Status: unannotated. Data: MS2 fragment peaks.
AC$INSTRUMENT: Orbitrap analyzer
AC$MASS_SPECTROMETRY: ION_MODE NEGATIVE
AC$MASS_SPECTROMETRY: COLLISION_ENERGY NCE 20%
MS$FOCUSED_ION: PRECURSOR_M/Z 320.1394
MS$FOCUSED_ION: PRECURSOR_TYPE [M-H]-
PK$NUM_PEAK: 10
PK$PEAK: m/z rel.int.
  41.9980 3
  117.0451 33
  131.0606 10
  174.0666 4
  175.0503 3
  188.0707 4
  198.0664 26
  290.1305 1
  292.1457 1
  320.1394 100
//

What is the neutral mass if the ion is [M-H]-? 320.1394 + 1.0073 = 321.1467 Da.
How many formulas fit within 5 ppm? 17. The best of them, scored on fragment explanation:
C12H16FN9O +1.5 ppm, 89%
C9H17F2N9O2 -2.0 ppm, 88%
C19H19N3O2 -3.3 ppm, 97%
C10H21FN7O2P -3.6 ppm, 93%
Taking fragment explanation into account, C19H19N3O2 ranks highest (-3.3 ppm; RDBE 12).
Peak-by-peak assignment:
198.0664 C11H8N3O-, loss of C8H10O
188.0707 C11H10NO2-, loss of C8H8N2
174.0666 C9H8N3O-, loss of C10H10O
131.0606 C8H7N2-, loss of C11H11NO2
117.0451 C7H5N2-, loss of C12H13NO2
41.9980 CNO-, loss of C18H18N2O; cyanate
Taken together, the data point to O=C(Cn1cnc2ccccc21)NCC1Cc2ccccc2CO1 (C19H19N3O2).
